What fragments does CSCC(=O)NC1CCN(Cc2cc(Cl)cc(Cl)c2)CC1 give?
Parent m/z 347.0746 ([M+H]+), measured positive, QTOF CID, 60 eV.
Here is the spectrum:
(158.9766) 100 C7H5Cl2+
(123.0000) 11 C7H4Cl+
(124.0075) 5 C7H5Cl+
(89.0393) 3 C7H5+
